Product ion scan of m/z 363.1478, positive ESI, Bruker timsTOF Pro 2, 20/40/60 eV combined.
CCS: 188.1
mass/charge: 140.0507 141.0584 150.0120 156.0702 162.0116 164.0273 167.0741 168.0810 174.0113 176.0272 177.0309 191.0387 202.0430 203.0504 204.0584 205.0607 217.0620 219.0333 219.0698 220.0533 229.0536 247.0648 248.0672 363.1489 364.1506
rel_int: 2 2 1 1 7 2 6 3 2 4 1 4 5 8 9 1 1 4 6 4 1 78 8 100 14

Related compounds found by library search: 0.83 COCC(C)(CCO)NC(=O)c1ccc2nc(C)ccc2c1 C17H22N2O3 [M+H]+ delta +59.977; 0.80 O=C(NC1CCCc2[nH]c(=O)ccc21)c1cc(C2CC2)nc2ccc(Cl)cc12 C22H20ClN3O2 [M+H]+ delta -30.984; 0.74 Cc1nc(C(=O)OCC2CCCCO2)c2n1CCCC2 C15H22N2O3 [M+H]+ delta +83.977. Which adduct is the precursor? [M+H]+. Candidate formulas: C19H23ClN2O3 (+2.2 ppm), C12H25F2N2O6P (-3.6 ppm), C14H29ClFO5P (-5.5 ppm); 97 CHNOPSFCl formulas within 10 ppm. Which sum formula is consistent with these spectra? C19H23ClN2O3. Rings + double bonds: 9. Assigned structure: COCC(C)(CCO)NC(=O)c1cc(C2CC2)nc2ccc(Cl)cc12.
